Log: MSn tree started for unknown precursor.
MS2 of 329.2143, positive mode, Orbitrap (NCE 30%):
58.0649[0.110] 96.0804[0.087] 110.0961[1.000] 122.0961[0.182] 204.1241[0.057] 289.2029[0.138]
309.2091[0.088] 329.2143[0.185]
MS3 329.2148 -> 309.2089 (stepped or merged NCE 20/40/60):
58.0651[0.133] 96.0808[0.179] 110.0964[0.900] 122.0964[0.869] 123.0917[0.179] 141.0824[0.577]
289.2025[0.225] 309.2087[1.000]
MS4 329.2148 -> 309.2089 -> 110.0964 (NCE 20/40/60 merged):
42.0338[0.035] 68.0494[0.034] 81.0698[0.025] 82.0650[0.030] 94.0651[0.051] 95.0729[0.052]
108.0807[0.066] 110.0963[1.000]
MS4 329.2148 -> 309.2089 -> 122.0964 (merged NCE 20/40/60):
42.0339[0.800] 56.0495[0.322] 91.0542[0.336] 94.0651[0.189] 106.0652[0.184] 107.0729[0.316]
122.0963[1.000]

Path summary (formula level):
C16H27F2N4O+ -(FH)-> C16H26FN4O+ -(C9H14FN3O)-> C7H12N+
C16H27F2N4O+ -(FH)-> C16H26FN4O+ -(C8H14FN3O)-> C8H12N+
Adduct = [M+H]+
Formula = C16H26F2N4O
Smiles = Cc1nn(C(F)F)c(C)c1CC(=O)NCCC1CCN(C)CC1
